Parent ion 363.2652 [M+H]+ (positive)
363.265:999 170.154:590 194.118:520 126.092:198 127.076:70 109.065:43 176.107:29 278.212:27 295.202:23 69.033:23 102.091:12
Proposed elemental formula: C21H34N2O3
Main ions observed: 194.118 C11H16NO2+, 170.154 C10H20NO+, 126.092 C7H12NO+, 109.065 C7H9O+
Structure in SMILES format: O=C(NC1CCC(C(=O)N(CC2CCCO2)C2CCCC2)CC1)C1CC1
Instrument: Bruker timsTOF Pro 2
Collision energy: 20 eV
CCS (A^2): 192.7
